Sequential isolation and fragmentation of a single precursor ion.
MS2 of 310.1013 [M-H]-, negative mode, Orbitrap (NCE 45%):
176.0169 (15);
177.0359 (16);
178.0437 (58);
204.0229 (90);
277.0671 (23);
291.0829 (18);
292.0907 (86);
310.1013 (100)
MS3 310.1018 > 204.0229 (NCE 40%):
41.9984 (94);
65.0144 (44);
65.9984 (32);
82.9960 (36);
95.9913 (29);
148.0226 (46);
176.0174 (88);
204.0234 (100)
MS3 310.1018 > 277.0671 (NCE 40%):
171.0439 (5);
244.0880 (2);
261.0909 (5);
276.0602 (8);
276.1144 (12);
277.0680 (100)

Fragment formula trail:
C17H16N3OS- -(C8H10)-> C9H6N3OS-
C17H16N3OS- -(CH5O)-> C16H11N3S-
1. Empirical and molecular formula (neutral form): C17H17N3OS
2. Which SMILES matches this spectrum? CCc1ccc(C(=O)Nc2cc(-c3ccn[nH]3)sc2C)cc1
3. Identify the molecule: 4-ETHYL-N-[2-METHYL-5-(1H-PYRAZOL-5-YL)THIOPHEN-3-YL]BENZAMIDE
